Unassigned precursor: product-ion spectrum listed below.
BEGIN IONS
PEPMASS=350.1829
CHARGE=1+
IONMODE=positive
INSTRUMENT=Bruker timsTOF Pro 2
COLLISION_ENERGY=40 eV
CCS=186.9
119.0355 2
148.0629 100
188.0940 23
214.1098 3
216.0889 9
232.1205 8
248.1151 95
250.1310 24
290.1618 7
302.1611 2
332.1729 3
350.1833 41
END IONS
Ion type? [M+H]+
Which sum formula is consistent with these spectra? C16H23N5O4
Which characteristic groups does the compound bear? ester; alcohol; methoxy; imidazole; pyrimidine
Suggested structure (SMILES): COC(=O)C1(C)CN(c2ncnc3c2ncn3CC(C)(CO)CO)C1
